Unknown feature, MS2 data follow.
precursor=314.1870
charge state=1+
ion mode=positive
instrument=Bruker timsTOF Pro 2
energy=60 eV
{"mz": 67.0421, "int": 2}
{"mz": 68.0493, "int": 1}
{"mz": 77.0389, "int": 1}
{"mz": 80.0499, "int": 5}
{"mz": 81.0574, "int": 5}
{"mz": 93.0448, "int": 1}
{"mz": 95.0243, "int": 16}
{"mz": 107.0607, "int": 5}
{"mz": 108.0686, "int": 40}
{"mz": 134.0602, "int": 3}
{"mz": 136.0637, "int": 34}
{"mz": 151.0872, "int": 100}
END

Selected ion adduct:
[M+H]+
Chemical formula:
C18H23N3O2
Substance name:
4-(3-tert-butyl-1H-pyrazole-5-carbonyl)-2,7-dimethyl-3,4-dihydro-2H-1,4-benzoxazine
Which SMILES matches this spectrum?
Cc1ccc2c(c1)OC(C)CN2C(=O)c1cc(C(C)(C)C)n[nH]1
